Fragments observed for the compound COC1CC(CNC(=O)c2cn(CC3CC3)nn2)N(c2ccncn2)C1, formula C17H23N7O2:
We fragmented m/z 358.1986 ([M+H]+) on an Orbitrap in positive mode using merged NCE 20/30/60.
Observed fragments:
Product m/z	Relative
192.1130	999
358.1982	387
120.0554	262
160.0867	227
55.0540	119
82.0648	80
146.0711	44
67.0540	41
209.0896	39
108.0553	33
133.0758	29
150.0911	29
133.0644	28
132.0555	25
219.1244	24
97.0644	24
178.0973	24
164.0675	23
152.0815	21
